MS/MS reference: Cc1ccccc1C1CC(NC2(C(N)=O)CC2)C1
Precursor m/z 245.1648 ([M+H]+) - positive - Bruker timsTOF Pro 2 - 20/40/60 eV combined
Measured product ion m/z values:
>30%: [145.1018 [C11H13+],130.0782 [C10H10+],129.0707 [C10H9+],115.0552 [C9H7+],105.0707 [C8H9+]]
5-30%: [245.1647 [C15H21N2O+],200.1438 [C14H18N+],158.0971 [C11H12N+],143.0861 [C11H11+],128.0629 [C10H8+],127.0550 [C10H7+],117.0708 [C9H9+],103.0554 [C8H7+],91.0548 [C7H7+],79.0548 [C6H7+],77.0390 [C6H5+]]
CCS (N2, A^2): 161.9
